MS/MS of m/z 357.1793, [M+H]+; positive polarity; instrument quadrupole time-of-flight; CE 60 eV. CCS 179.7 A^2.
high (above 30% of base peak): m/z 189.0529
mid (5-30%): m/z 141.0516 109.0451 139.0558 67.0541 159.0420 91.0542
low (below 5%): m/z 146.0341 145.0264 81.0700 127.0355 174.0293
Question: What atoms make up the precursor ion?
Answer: C18H24F3N2O2+
Question: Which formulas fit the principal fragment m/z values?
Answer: 189.0529 C9H8F3O+; 159.0420 C8H6F3+; 141.0516 C8H7F2+; 139.0558 C8H8FO+; 67.0541 C5H7+
Question: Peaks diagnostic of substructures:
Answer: 91.0542 = benzyl/tropylium
Question: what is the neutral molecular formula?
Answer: C18H23F3N2O2
Question: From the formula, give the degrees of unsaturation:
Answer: 7
Question: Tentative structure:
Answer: COc1ccc(CNC(=O)N2CCCC3(CCC3)C2)c(C(F)(F)F)c1
